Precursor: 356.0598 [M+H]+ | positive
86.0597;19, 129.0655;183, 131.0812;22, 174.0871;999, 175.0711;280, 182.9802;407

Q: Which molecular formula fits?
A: C14H18BrN3O3
Q: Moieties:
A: amide; urea; benzene ring; morpholine; aryl bromide
Q: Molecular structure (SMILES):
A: CC(NC(=O)N1CCOC(C(N)=O)C1)c1ccc(Br)cc1
Q: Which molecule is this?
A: N4-[(1R)-1-(4-bromophenyl)ethyl]morpholine-2,4-dicarboxamide
Q: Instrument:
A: Orbitrap ID-X
Q: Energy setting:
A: NCE 20%
